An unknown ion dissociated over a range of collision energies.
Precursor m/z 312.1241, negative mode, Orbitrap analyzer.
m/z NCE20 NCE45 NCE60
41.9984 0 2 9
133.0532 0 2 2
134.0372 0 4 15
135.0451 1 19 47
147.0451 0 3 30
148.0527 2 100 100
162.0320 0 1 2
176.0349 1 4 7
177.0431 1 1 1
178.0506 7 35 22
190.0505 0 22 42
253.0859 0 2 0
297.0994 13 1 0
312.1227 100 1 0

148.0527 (C9H8O2-) becomes the base peak at high energy, while 312.1227 (C18H18NO4-) holds that role at low energy.
Precursor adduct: [M-H]-. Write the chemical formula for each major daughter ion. 297.0994 C17H15NO4-; 190.0505 C10H8NO3-; 178.0506 C9H8NO3-; 148.0527 C9H8O2-; 147.0451 C9H7O2-; 135.0451 C8H7O2-; 134.0372 C8H6O2-. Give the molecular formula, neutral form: C18H19NO4. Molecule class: Benzenoids > Phenols > Methoxyphenols. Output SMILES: COc1cc(C=CC(=O)NCCc2ccc(O)cc2)ccc1O. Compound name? N-trans-Feruloyltyramine.
